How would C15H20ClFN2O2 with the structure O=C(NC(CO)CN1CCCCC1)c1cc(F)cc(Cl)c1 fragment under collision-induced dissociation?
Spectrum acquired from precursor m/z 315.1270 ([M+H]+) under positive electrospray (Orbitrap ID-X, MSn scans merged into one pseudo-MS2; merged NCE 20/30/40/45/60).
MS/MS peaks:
315.1270 (98), 230.0380 (76), 212.0275 (3), 184.0324 (4), 182.0167 (7), 156.9849 (100), 156.0009 (31), 147.0006 (4), 111.0239 (3), 108.9839 (8), 98.0962 (15), 86.0963 (21), 75.0439 (9), 57.0334 (19), 56.0494 (3), 45.0334 (5)
